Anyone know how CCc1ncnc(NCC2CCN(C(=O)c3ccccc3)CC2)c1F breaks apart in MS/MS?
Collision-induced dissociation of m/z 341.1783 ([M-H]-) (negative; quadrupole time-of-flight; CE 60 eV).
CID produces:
DOMINANT [>30%] | 125.039 / 140.063 [C6H7FN3-]
INTERMEDIATE [5-30%] | 105.033 [C7H5O-] / 120.056 [C6H6N3-]
MINOR [<5%] | 93.044
Ion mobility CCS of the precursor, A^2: 192.6
